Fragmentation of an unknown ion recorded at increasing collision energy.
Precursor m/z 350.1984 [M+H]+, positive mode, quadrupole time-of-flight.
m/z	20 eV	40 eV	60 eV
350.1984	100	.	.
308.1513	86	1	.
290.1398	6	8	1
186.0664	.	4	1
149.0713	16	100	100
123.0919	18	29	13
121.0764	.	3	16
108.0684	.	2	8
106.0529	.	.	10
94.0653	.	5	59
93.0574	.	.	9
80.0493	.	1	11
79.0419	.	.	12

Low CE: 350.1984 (C20H24N5O+) most intense. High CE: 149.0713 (C8H9N2O+) most intense.
Interpreted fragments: 308.1513 C17H18N5O+, 149.0713 C8H9N2O+, 123.0919 C7H11N2+, 121.0764 C7H9N2+, 106.0529 C6H6N2+, 94.0653 C6H8N+, 80.0493 C5H6N+, 79.0419 C5H5N+
Give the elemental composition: C20H23N5O
Inferred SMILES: CC(C)n1nc(-c2ccccc2)cc1NC(=O)c1ccc(N(C)C)nc1
